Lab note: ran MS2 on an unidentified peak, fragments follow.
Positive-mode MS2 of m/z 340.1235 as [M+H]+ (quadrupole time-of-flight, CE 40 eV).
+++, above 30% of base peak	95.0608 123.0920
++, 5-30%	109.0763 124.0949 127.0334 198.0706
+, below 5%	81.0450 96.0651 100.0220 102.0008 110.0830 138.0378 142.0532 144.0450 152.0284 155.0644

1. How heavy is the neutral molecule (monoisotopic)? 339.1154
2. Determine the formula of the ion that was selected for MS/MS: C17H18N5OS+
3. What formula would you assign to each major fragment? 127.0334 C5H7N2S+; 123.0920 C7H11N2+; 109.0763 C6H9N2+; 95.0608 C5H7N2+
4. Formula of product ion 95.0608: C5H7N2+
5. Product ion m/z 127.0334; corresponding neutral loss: C12H11N3O
6. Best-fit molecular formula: C17H17N5OS
7. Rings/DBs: 12
8. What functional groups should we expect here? thioether, benzene ring, indole, pyrazole
9. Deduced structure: c1(-c2nnc(SCCc3ccnn3CC)o2)c[nH]c2ccccc12
10. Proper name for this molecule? 3-(5-{[2-(1-ethyl-1H-pyrazol-5-yl)ethyl]sulfanyl}-1,3,4-oxadiazol-2-yl)-1H-indole
